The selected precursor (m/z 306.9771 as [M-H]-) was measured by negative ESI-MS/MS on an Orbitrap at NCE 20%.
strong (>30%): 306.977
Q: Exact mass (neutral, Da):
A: 307.9845
Q: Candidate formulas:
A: C6H8F3N2O5PS (0.0 ppm), C13H9ClN2OS2 (-0.3 ppm), C8H6FN2O8P (-0.7 ppm), C11H5FN4O2S2 (+1.9 ppm), C11H5N2O7P (+3.0 ppm); 37 CHNOPSFCl formulas within 5 ppm
Q: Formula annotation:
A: C13H9ClN2OS2
